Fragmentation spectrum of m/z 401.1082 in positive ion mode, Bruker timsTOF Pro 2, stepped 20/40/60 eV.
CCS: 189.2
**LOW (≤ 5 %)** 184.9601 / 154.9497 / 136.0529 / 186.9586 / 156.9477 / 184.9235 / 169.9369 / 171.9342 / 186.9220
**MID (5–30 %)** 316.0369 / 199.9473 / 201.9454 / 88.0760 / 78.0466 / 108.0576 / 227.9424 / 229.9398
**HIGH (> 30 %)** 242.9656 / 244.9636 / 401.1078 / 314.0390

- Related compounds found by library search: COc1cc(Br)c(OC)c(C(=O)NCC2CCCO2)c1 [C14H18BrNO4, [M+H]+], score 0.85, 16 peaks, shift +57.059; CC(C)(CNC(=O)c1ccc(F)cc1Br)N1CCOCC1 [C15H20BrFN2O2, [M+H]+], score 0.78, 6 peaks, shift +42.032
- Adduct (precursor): [M+H]+
- Formula: C17H25BrN2O4
- What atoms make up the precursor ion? C17H26BrN2O4+
- For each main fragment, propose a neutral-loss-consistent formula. 314.0390 C13H17BrNO3+, 242.9656 C9H8BrO3+, 199.9473 C7H5BrO2+
- Molecular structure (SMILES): N1(C(C)(C)CNC(=O)c2cc(OC)cc(Br)c2OC)CCOCC1
